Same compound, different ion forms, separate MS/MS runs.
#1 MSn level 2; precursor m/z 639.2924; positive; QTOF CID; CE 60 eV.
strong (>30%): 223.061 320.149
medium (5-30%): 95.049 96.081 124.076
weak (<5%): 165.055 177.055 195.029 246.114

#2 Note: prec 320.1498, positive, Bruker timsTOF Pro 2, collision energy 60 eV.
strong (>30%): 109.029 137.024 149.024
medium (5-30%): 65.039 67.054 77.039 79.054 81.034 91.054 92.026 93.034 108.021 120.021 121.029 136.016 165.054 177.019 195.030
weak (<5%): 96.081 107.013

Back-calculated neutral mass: 319.1426 from 639.2924 as [2M+H]+; 319.1425 from 320.1498 as [M+H]+.
1. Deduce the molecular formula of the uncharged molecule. C17H21NO5
2. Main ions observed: from the [2M+H]+ precursor, 320.149 C17H22NO5+; 223.061 C11H11O5+; 124.076 C7H10NO+; 96.081 C6H10N+; 95.049 C6H7O+
3. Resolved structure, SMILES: C=C1CCN(C(=O)c2ccc(OCC(=O)O)c(OCC)c2)CC1
4. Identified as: 2-[2-ethoxy-4-(4-methylidenepiperidine-1-carbonyl)phenoxy]acetic acid
